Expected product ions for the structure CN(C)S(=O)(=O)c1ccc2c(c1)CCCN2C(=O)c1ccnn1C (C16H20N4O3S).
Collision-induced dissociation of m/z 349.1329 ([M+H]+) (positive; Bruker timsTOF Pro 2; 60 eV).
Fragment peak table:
Tall (above 30% of base peak): m/z 109.0402 [C5H5N2O+]
Medium (5-30%): m/z 240.1140 [C14H14N3O+], 168.0802, 130.0657 [C9H8N+]
Short (below 5%): m/z 132.0450, 77.0395 [C6H5+]
CCS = 187.2
